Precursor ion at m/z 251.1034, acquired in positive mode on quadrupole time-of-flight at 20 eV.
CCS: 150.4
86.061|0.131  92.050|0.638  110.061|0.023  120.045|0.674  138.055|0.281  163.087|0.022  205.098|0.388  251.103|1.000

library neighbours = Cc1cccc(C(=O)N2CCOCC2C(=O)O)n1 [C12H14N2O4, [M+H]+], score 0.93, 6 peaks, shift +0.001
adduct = [M+H]+
formula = C12H14N2O4
fragments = 205.098 C11H13N2O2+, 120.045 C7H6NO+, 92.050 C6H6N+, 86.061 C4H8NO+
neutral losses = CH2O2 (formic acid (or H2O + CO)) to 205.098
groups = carboxylic acid; amide; pyridine; morpholine
smiles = Cc1cccnc1C(=O)N1CCOC(C(=O)O)C1
